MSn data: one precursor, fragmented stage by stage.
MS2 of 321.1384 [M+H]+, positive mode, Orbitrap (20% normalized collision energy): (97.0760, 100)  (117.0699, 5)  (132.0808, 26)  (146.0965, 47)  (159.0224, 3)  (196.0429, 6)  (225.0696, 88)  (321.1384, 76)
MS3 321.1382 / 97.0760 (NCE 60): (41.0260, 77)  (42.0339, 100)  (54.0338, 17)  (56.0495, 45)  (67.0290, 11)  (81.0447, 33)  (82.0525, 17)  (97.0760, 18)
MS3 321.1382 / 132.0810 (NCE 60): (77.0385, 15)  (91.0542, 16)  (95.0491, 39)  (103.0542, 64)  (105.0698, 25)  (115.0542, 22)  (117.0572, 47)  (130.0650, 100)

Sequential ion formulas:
C15H21N4O2S+, minus C10H12N2O2S gives C5H9N2+
C15H21N4O2S+, minus C6H11N3O2S gives C9H10N+
1. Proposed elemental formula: C15H20N4O2S
2. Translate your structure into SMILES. Cc1nn(C)cc1S(=O)(=O)NCC1Cc2ccccc2CN1
